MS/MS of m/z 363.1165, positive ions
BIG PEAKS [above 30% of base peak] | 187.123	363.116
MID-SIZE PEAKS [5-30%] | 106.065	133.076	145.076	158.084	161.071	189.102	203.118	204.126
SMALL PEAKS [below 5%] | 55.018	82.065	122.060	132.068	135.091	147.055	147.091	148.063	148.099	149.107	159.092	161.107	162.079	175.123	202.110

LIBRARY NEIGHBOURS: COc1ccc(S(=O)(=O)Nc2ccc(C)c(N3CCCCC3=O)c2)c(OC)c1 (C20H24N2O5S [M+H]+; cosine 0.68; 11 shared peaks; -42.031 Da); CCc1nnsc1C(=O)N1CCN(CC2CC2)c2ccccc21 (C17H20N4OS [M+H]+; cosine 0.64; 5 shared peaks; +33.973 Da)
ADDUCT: [M+H]+
FORMULA: C18H19FN2O3S
SMILES: Cc1ccc(NS(=O)(=O)c2ccc(F)cc2)cc1N1CCCCC1=O
INSTRUMENT: Orbitrap ID-X, MSn scans merged into one pseudo-MS2
COLLISION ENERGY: merged NCE 20/40/45/60
